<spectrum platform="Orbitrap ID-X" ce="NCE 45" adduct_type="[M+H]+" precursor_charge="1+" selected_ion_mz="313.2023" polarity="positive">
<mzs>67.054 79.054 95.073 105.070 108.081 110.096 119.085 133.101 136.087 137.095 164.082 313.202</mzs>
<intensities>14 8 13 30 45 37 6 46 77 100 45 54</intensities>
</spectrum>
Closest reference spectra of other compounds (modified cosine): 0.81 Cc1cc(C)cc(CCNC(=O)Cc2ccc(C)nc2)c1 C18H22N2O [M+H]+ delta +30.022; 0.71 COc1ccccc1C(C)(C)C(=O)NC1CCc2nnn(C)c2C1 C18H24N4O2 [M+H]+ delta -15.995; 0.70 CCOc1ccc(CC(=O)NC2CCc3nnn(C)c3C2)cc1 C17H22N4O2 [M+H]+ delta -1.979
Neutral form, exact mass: 312.1950
Which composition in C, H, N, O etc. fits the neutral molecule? C18H24N4O
Major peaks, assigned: 164.082 C8H10N3O+, 137.095 C7H11N3+, 136.087 C7H10N3+, 133.101 C10H13+, 108.081 C7H10N+
What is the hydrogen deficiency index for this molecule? 9
Enter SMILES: CCc1ccc(CCNC(=O)C2CCCc3nnn(C)c32)cc1
